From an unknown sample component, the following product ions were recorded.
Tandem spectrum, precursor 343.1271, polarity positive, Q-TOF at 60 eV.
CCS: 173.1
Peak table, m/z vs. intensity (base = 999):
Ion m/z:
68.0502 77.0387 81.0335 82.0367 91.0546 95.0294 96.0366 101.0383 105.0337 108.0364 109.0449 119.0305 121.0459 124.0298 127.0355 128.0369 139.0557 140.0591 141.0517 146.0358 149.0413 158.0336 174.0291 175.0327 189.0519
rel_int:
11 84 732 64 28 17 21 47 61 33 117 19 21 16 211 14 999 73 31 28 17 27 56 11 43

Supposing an [M+H]+ ion, M works out to 343.1271 - 1.0073 = 342.1198 Da.
78 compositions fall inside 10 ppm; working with C16H17F3N2O3 (+2.0 ppm; RDBE 8).
Fragment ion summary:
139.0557 C8H8FO+, loss of C8H10F2N2O2
109.0449 C7H6F+, loss of C9H12F2N2O3; fluorobenzyl
105.0337 C7H5O+, loss of C9H13F3N2O2
81.0335 C5H5O+, loss of C11H13F3N2O2
77.0387 C6H5+, loss of C10H13F3N2O3; phenyl
Formula C16H17F3N2O3 - structure COc1ccc(C(NC(=O)N(C)Cc2ccco2)C(F)F)cc1F.
Stereochemistry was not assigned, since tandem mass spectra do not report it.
